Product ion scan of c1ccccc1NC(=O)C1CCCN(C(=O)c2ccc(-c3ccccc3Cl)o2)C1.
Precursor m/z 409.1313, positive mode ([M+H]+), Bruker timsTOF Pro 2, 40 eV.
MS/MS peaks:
30-100%:
205.006
5-30%:
84.081 / 94.066 / 149.016 / 288.078
0-5%:
112.076 / 138.055
